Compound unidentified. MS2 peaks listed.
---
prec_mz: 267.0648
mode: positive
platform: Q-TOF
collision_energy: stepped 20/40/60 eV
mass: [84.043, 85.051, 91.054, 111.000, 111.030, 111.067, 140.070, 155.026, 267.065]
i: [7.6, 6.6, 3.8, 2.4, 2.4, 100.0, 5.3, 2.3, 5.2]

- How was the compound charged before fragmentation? [M+H]+
- From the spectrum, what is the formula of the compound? C11H11ClN4O2
- Can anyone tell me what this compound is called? 2-(2-chlorophenoxy)-N-(4H-1,2,4-triazol-3-yl)propanamide
- Proposed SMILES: CC(Oc1ccccc1Cl)C(=O)Nc1nnc[nH]1
